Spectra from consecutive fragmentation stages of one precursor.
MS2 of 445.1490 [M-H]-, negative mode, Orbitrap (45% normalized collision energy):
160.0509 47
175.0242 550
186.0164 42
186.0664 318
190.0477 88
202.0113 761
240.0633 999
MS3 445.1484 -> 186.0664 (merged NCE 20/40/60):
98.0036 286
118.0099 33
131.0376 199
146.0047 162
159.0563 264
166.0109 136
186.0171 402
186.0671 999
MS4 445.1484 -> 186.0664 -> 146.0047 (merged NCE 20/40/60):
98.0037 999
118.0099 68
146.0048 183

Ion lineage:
C22H20F3N4O3- -(C12H12F3NO2)-> C10H8N3O-
Give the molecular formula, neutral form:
C22H21F3N4O3
Give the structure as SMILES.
N1(c2ccc(-c3ccco3)nn2)CCCC(C(=O)Nc2cc(C(F)(F)F)ccc2OC)C1
